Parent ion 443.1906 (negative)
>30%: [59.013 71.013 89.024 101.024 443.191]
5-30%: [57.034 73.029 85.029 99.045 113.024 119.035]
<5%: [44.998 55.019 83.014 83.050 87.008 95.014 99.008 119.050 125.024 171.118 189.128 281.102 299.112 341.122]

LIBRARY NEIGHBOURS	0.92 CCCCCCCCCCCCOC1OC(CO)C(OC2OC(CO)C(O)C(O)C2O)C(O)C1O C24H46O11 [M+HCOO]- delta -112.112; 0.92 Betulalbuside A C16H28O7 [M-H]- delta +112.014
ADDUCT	[M-H]-
CANDIDATE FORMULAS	C21H28F4N4S (+1.8 ppm), C25H32O5S (+1.9 ppm), C21H32O10 (-3.8 ppm); 85 CHNOPSFCl formulas within 5 ppm
FORMULA	C21H32O10
FRAGMENTS	113.024 C5H5O3-, 101.024 C4H5O3-, 89.024 C3H5O3-, 71.013 C3H3O2-, 59.013 C2H3O2-
RDBE	6
CLASS	Lipids and lipid-like molecules > Prenol lipids > Sesquiterpenoids
NP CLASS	Terpenoids > Apocarotenoids
SMILES	C(O)C1OC(OC2CC3(C)COC(C)(C2)C3(O)C=CC(C)=CC(=O)O)C(O)C(O)C1O
INSTRUMENT	Orbitrap ID-X
COLLISION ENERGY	stepped or merged NCE 20/45/60
